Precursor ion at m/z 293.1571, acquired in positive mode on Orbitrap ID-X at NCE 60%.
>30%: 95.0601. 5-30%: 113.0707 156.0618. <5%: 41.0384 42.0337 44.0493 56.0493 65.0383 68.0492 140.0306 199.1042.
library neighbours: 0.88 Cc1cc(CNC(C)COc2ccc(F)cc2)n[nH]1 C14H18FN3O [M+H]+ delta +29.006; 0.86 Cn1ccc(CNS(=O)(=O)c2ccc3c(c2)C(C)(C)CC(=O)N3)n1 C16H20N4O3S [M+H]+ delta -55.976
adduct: [M+H]+
formula: C15H18F2N4
precursor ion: C15H19F2N4+
fragments: 156.0618 C8H8F2N+, 95.0601 C5H7N2+
groups: tertiary amine, aniline nitrogen, benzene ring, piperazine, pyrazole, aryl fluoride
smiles: Cc1cc(CN2CCN(c3cccc(F)c3F)CC2)n[nH]1
